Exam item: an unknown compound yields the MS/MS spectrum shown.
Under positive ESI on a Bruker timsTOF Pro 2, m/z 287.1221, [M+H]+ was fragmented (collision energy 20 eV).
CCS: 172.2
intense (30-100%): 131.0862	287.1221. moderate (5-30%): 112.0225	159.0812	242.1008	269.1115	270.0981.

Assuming [M+H]+, what neutral mass results? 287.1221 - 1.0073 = 286.1148 Da.
32 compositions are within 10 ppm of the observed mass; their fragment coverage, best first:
C13H19FN2O2S -1.1 ppm, 95%
C16H18N2OS +2.9 ppm, 95%
C13H16F2N2O3 +6.7 ppm, 83%
C13H22N2OS2 -8.8 ppm, 79%
C18H19ClO +8.3 ppm, 78%
Coverage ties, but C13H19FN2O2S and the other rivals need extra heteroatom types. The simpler C16H18N2OS is right (+2.9 ppm; RDBE 9).
The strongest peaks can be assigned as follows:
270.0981 C16H16NOS+, loss of ammonia (H3N)
269.1115 C16H17N2S+, loss of water (H2O)
159.0812 C11H11O+, loss of C5H8N2S
131.0862 C10H11+, loss of C6H8N2OS
112.0225 C5H6NS+, loss of C11H13NO
Formula C16H18N2OS - structure Cc1cccc(C2(C(=O)NCc3csc(C)n3)CC2)c1.
